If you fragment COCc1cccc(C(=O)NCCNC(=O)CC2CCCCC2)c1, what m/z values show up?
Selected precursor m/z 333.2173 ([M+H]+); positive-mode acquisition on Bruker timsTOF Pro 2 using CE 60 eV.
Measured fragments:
- tall (over 30%): 149.060 [C9H9O2+],89.039 [C7H5+]
- medium (5 to 30%): 192.103 [C11H14NO2+],121.065 [C8H9O+],119.050 [C8H7O+],91.054 [C7H7+],77.039 [C6H5+]
- short (up to 5%): 168.138 [C10H18NO+],162.091 [C10H12NO+],161.084 [C10H11NO+],160.076 [C10H10NO+],97.101 [C7H13+]
Ion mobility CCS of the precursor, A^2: 193.1
